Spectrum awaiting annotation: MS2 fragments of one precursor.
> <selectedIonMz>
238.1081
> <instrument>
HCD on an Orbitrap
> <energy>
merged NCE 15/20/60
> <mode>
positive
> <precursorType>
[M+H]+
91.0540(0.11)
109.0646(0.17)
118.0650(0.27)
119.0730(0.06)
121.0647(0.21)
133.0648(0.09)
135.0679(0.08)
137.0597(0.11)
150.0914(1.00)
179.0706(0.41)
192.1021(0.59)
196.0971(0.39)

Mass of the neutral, [M+H]+ basis: 238.1081 - 1.0073 = 237.1008 Da
4 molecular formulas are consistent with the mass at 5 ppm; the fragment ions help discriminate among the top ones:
C9H16FNO5 -1.8 ppm, 40%
C13H11N5 -2.6 ppm, 12%
C12H15NO4 +3.0 ppm, 100%
C10H17F2NOS +3.9 ppm, 28%
The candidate C12H15NO4 wins on explained fragment intensity; error +3.0 ppm, RDBE 6.
Explained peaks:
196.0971 C10H14NO3+, loss of ketene (C2H2O)
192.1021 C11H14NO2+, loss of formic acid (or H2O + CO) (CH2O2)
179.0706 C10H11O3+, loss of C2H5NO
150.0914 C9H12NO+, loss of C3H4O3
121.0647 C8H9O+, loss of C4H7NO3; methoxybenzyl
118.0650 C8H8N+, loss of C4H8O4
109.0646 C7H9O+, loss of C5H7NO3
Substructure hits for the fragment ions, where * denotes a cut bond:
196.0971 *NC(Cc1ccc(OC)cc1)C(=O)O
192.1021 *C(Cc1ccc(OC)cc1)NC(C)=O
179.0706 *C(Cc1ccc(OC)cc1)C(=O)O
150.0914 *NC(*)Cc1ccc(OC)cc1
Molecule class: Organic acids and derivatives > Carboxylic acids and derivatives > Amino acids, peptides, and analogues
The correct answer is 2-acetamido-3-(4-methoxyphenyl)propanoic Acid, C12H15NO4, SMILES COc1ccc(CC(NC(C)=O)C(=O)O)cc1.
